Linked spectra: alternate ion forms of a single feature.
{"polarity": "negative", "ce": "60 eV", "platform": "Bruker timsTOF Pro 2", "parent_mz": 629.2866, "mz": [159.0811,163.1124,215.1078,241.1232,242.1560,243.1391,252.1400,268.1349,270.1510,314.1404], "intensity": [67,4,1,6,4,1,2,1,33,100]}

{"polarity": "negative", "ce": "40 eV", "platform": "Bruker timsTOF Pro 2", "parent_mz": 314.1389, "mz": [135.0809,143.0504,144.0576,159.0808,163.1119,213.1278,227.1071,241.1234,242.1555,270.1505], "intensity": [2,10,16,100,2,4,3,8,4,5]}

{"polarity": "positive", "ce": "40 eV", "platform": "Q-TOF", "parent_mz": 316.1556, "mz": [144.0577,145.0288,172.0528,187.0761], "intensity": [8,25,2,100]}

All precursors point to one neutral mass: 315.1469 from 629.2866 as [2M-H]-; 315.1462 from 314.1389 as [M-H]-; 315.1483 from 316.1556 as [M+H]+.
Candidate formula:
C18H21NO4
Product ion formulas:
from the [M-H]- precursor, 270.1505 C17H20NO2-, 241.1234 C16H17O2-, 159.0808 C11H11O-, 144.0576 C10H8O-, 143.0504 C10H7O-
Connectivity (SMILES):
CC(C)c1ccc2occ(C(=O)N3CCC(C(=O)O)CC3)c2c1
